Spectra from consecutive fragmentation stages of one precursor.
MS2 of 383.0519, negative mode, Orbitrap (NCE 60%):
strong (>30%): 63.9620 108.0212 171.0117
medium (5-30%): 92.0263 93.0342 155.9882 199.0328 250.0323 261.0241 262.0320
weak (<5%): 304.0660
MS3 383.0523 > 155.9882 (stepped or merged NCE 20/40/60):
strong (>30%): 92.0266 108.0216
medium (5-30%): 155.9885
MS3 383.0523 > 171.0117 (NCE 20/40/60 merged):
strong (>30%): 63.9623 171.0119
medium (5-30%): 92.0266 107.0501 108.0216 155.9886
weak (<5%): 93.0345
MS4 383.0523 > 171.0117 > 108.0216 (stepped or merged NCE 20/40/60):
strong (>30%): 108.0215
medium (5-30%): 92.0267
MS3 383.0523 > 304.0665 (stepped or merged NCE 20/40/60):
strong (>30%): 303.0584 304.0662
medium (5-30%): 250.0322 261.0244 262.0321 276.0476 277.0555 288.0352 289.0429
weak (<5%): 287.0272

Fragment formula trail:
C19H15N2O3S2- -(C13H11N2S)-> C6H4O3S-
C19H15N2O3S2- -(C12H8N2S)-> C7H7O3S-
Adduct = [M-H]-
Formula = C19H16N2O3S2
Smiles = COc1ccc(S(=O)(=O)Nc2cc(-c3csc(C#N)c3)ccc2C)cc1
